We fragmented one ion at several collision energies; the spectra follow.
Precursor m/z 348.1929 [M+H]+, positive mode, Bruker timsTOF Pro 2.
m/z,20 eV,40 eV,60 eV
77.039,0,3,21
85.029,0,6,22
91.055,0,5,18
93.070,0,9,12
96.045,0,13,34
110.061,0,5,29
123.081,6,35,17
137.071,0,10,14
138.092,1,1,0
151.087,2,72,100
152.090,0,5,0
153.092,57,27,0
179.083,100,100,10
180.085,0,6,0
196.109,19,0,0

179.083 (C9H11N2O2+) dominates at low energy and 151.087 (C8H11N2O+) at high energy.
{"formula": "C18H25N3O4", "smiles": "CCc1ccc(C(COC)NC(=O)CCc2c(C)nc(C)[nH]c2=O)o1", "name": "3-(2,4-dimethyl-6-oxo-1,6-dihydropyrimidin-5-yl)-N-[1-(5-ethylfuran-2-yl)-2-methoxyethyl]propanamide"}
